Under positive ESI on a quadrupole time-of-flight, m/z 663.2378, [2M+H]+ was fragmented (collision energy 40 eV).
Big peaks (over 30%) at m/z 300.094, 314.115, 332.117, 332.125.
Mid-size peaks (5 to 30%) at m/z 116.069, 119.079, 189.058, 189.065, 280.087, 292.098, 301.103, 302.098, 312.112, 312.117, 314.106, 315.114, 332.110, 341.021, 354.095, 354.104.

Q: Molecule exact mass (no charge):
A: 331.1144
Q: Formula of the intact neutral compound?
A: C14H16F3N3O3
Q: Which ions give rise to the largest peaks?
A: 116.069 C5H10NO2+
Q: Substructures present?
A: ester, amide, methoxy, pyrazole, trifluoromethyl
Q: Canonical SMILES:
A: COC(=O)C1(NC(=O)C2CCc3[nH]nc(C(F)(F)F)c3C2)CC1
